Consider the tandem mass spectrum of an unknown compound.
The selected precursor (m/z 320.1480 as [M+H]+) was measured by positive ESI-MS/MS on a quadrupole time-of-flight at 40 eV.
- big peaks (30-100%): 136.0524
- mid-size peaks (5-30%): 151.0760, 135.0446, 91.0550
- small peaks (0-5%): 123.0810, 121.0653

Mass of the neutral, [M+H]+ basis: 320.1480 - 1.0073 = 319.1407 Da
36 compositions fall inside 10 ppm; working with C15H20F3NO3 (+3.7 ppm; RDBE 5).
Main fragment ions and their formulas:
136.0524 C8H8O2+, loss of C7H13F3NO
135.0446 C8H7O2+, loss of C7H14F3NO
Fragment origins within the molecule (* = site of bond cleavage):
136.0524 *c1cccc(OC)c1OC
135.0446 *c1cccc(OC)c1OC
With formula C15H20F3NO3, the structure that explains the spectrum is COc1cccc(CN2CCC(O)(C(F)(F)F)CC2)c1OC.
